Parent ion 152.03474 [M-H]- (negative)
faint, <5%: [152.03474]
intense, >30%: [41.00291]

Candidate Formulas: C5H9F2NS (-2.4 ppm), C7H7NO3 (-3.8 ppm)
Formula: C7H7NO3
Smiles: O=C(O)c1cc(C2CC2)no1
Instrument: Orbitrap ID-X
Collision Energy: merged NCE 15/20/60
